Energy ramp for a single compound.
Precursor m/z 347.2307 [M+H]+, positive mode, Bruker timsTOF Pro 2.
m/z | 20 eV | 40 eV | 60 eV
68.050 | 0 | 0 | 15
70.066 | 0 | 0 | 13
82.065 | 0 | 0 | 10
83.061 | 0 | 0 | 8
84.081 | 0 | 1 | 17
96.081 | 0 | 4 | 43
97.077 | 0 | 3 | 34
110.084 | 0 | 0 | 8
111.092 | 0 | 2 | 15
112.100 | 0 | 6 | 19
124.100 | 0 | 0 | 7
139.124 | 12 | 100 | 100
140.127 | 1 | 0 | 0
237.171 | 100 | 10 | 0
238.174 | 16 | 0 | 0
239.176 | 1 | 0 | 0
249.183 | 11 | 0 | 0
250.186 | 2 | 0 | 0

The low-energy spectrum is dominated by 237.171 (C12H21N4O+), the high-energy spectrum by 139.124 (C8H15N2+).
Which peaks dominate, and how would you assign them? 249.183 C12H21N6+, 237.171 C12H21N4O+, 139.124 C8H15N2+, 112.100 C6H12N2+, 111.092 C6H11N2+, 97.077 C5H9N2+, 96.081 C6H10N+, 84.081 C5H10N+
Predicted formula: C16H26N8O
Annotation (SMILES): CCc1noc(C(C)N2CCN(C(C)c3nnnn3C3CC3)CC2)n1
